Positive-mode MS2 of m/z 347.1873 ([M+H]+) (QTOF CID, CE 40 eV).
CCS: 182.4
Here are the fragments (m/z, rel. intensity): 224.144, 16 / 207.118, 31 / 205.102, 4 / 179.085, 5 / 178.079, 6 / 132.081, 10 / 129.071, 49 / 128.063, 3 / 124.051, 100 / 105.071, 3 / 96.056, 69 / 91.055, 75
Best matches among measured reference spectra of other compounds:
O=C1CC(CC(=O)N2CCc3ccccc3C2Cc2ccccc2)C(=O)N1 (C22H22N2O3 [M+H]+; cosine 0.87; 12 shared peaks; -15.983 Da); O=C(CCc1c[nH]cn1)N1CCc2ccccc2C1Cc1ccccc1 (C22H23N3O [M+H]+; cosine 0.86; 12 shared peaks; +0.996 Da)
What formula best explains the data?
C21H22N4O
Fragment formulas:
224.144 C16H18N+; 207.118 C16H15+; 178.079 C14H10+; 132.081 C9H10N+; 129.071 C10H9+; 124.051 C5H6N3O+; 96.056 C4H6N3+; 91.055 C7H7+
RDBE:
13
Structure, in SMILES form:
O=C(CCc1nnc[nH]1)N1CCc2ccccc2C1Cc1ccccc1
